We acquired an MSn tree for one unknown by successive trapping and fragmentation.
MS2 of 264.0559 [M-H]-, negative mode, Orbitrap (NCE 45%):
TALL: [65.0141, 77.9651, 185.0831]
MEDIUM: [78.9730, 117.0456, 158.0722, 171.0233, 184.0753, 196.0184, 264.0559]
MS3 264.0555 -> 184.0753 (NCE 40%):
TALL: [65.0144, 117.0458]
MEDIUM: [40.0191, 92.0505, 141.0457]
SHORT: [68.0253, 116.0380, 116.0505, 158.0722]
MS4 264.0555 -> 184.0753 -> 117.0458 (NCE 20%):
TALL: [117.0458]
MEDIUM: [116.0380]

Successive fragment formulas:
C10H10N5O2S- -(H2NO2S)-> C10H8N4-
Q: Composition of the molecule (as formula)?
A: C10H11N5O2S
Q: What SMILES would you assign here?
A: Nc1cc(Nc2ccc(S(N)(=O)=O)cc2)ncn1
Q: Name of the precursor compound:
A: 4-[(6-AMINO-4-PYRIMIDINYL)AMINO]BENZENESULFONAMIDE
